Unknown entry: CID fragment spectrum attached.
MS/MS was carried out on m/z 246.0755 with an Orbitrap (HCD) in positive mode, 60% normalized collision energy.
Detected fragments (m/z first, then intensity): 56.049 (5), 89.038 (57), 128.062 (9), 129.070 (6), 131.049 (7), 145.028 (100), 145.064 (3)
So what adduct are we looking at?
[M+H]+
Which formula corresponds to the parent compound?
C13H11NO4
Structure, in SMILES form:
O=C(NC1(C(=O)O)CC1)c1cc2ccccc2o1
